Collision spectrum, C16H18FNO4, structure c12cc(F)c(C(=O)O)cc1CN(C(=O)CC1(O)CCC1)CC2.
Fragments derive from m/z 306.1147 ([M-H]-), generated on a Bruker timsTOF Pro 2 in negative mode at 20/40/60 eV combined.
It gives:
high, > 30 % at m/z 192.0831 [C11H11FNO-].
mid, 5–30 % at m/z 150.0723 [C9H9FN-] 130.0659 [C9H8N-] 148.0568 [C9H7FN-] 262.1255 [C15H17FNO2-].
low, ≤ 5 % at m/z 101.0398 [C8H5-] 133.0457 [C9H6F-] 172.0771 [C11H10NO-] 123.0608 [C8H8F-] 121.0452 [C8H6F-].
